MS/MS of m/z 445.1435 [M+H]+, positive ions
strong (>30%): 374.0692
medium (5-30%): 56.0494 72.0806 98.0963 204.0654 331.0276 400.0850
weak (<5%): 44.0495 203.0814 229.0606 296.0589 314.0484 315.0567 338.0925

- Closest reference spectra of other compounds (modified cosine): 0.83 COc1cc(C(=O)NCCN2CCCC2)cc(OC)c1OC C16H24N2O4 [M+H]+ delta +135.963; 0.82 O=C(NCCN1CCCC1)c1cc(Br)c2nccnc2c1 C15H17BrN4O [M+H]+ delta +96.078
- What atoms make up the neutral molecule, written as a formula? C22H22ClFN4O3
- Any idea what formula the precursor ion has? C22H23ClFN4O3+
- Best-matching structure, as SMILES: CCN1CCN(c2nc3cc(C(=O)OC)ccc3c(=O)n2-c2ccc(F)c(Cl)c2)CC1
- MS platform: Orbitrap ID-X
- CE: NCE 60%
